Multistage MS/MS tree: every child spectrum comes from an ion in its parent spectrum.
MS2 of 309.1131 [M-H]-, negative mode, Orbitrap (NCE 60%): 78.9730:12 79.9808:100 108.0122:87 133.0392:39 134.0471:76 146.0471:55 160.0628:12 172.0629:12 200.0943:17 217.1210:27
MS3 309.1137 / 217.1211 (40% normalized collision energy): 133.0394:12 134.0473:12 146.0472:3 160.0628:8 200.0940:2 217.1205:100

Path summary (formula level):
C12H17N6O2S-, minus C2H4O2S gives C10H13N6-
What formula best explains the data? C12H18N6O2S. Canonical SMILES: CCS(=O)(=O)NC1CCN(c2ncnc3nc[nH]c23)CC1.
